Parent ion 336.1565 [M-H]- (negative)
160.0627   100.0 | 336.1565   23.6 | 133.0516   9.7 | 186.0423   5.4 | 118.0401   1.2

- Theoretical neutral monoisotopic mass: 337.1651
- Possible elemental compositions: C22H21F2N (-1.3 ppm), C16H29ClFNOS (-1.4 ppm), C17H19N7O (-4.0 ppm), C10H21F2N9S (+8.6 ppm), C16H24ClN5O (-9.4 ppm); 37 CHNOPSFCl formulas within 10 ppm
- Give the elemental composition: C17H19N7O
- RDBE: 12
- Molecular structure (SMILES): CN(C)c1cccc(CNC(=O)Nc2cnn(-c3ncccn3)c2)c1
- Instrument: Bruker timsTOF Pro 2
- Energy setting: 20/40/60 eV combined
- CCS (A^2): 189.2
